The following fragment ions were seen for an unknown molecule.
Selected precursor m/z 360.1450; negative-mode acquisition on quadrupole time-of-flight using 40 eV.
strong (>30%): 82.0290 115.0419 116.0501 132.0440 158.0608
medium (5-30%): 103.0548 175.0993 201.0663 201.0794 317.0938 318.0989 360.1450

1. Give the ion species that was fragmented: [M-H]-
2. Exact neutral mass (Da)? 361.1539
3. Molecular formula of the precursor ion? C20H18N5O2-
4. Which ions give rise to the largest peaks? 318.0989 C17H12N5O2-, 317.0938 C17H11N5O2-, 201.0794 C10H9N4O-, 175.0993 C9H11N4-, 158.0608 C10H8NO-, 116.0501 C8H6N-, 115.0419 C8H5N-, 82.0290 C4H4NO-
5. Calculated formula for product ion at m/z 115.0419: C8H5N-
6. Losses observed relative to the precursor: C3H6 (propene) to 318.0989
7. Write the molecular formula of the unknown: C20H19N5O2
8. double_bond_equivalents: 14
9. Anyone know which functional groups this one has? amide; benzene ring; pyridine; pyrazole
10. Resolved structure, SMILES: Cc1onc(-c2ccccc2)c1C(=O)Nc1cnc2c(cnn2C(C)C)c1
